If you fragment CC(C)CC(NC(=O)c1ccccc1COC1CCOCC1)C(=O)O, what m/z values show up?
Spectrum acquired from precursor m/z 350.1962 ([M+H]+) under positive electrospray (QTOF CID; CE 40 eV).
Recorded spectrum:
(146.0607; 100)
(135.0448; 44)
(202.1234; 37)
(160.0764; 18)
(134.0606; 9)
(248.1289; 9)
(116.0502; 4)
(173.0967; 4)
(86.0976; 3)
(91.0550; 3)
(119.0499; 3)
